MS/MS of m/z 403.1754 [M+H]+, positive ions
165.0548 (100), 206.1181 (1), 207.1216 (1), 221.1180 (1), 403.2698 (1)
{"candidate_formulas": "C13H28FN4O7P (+0.4 ppm), C22H26O7 (+0.7 ppm), C20H26ClF3N2O (-1.1 ppm), C14H32FN4O2PS2 (-1.8 ppm), C10H21F3N10O4 (-4.5 ppm); 63 CHNOPSFCl formulas within 5 ppm", "formula": "C22H26O7", "fragments": "165.0548 C9H9O3+", "class": "Organoheterocyclic compounds / Azaphilones", "groups": "ester; ketone; phenol; alcohol; methoxy; benzene ring", "smiles": "CCCC1=CC2=C(CO1)C(=O)C(C)(OC(=O)c1c(C)cc(OC)cc1O)C(O)C2", "instrument": "Orbitrap ID-X", "collision_energy": "15% (normalized)"}
